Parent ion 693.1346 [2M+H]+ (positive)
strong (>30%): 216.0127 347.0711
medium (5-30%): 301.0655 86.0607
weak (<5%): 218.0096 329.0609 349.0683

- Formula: C13H15FN2O6S
- Label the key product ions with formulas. 301.0655 C12H14FN2O4S+, 216.0127 C8H7FNO3S+, 86.0607 C4H8NO+
- SMILES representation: CS(=O)(=O)Nc1cc(C(=O)N2CCOCC2C(=O)O)ccc1F
- Instrument: Bruker timsTOF Pro 2
- Energy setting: 40 eV
- CCS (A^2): 235.5
